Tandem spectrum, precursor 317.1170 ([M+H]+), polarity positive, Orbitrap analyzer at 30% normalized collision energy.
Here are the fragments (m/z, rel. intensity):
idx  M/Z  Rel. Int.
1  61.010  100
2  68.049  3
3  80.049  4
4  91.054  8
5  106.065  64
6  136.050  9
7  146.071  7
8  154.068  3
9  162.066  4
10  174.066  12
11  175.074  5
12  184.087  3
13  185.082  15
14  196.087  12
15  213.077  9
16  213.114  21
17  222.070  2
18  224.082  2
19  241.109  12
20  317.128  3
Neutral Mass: 316.1106
Formula: C14H16N6OS
Rdbe: 10
Groups: amide; thioether; pyridine
Smiles: CSCCC(C(=O)Nc1ccn2nnnc2c1)n1cccc1
